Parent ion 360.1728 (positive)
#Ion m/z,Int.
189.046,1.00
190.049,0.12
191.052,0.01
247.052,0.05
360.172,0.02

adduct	[M+H]+
formula	C19H22FN3O3
fragments	247.052 C12H8FN2O3+; 189.046 C10H6FN2O+
smiles	O=C(COC(=O)c1cnn(-c2ccccc2F)c1)NC1CCCCCC1
instrument	Bruker timsTOF Pro 2
collision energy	20 eV
ccs	195.5
